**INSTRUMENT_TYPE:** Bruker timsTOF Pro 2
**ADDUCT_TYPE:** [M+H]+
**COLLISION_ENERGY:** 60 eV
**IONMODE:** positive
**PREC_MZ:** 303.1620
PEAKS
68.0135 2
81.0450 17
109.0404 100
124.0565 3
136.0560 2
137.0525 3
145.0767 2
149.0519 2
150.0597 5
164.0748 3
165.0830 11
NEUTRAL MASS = 302.1543
PRECURSOR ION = C16H20FN4O+
FRAGMENTS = 165.0830 C9H10FN2+; 164.0748 C9H9FN2+; 150.0597 C8H7FN2+; 109.0404 C5H5N2O+; 81.0450 C4H5N2+
FORMULA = C16H19FN4O
RDBE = 9
GROUPS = amide; aniline nitrogen; benzene ring; imidazole; aryl fluoride
SMILES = O=C(c1cn(C)cn1)N1CCN(CCC)c2cc(F)ccc21
